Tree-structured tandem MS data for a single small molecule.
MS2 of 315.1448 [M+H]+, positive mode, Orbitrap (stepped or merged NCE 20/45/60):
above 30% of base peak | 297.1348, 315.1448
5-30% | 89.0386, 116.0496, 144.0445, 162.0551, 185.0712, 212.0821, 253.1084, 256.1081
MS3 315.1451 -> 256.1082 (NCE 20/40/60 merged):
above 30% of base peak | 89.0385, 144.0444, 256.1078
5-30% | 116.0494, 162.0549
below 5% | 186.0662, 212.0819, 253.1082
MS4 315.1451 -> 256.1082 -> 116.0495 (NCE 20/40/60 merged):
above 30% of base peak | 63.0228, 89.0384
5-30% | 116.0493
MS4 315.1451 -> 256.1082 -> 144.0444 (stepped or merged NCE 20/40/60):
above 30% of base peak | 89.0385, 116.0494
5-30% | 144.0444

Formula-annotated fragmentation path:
C16H19N4O3+ -(C2H5NO)-> C14H14N3O2+
Proposed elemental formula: C16H18N4O3. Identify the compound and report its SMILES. Cc1cc(Nc2ccccc2C(=O)O)nc(N2CCOCC2)n1.
